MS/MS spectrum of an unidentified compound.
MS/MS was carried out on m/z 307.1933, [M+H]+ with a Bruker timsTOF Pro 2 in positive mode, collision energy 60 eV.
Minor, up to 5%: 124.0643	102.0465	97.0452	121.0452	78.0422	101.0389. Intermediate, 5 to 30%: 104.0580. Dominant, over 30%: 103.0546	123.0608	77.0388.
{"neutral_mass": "306.1856", "precursor_ion": "C16H24FN4O+", "diagnostic_ions": "77.0388 = phenyl", "formula": "C16H23FN4O", "name": "5-({[2-(3-fluorophenyl)ethyl](propyl)amino}methyl)-N,N-dimethyl-1,2,4-oxadiazol-3-amine", "smiles": "CCCN(CCc1cccc(F)c1)Cc1nc(N(C)C)no1"}
